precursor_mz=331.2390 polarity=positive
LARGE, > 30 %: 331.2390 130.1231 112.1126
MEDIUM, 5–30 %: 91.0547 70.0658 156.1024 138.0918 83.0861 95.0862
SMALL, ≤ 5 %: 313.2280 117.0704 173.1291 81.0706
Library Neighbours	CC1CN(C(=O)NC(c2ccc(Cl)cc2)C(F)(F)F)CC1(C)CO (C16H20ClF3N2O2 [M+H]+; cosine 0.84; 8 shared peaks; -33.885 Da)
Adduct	[M+H]+
Neutral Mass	330.2307
Candidate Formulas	C20H30N2O2 (+3.0 ppm), C15H30F4N2O (+7.0 ppm), C17H31F5 (-8.7 ppm); 13 CHNOPSFCl formulas within 10 ppm
Formula	C20H30N2O2
Diagnostic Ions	91.0547 = benzyl/tropylium
Groups	alcohol, urea, benzene ring, piperidine
Smiles	CC1(C)CN(C(=O)NC2CCCC(c3ccccc3)C2)CCC1O
Instrument	Bruker timsTOF Pro 2
Collision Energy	stepped 20/40/60 eV
Ccs	186.1
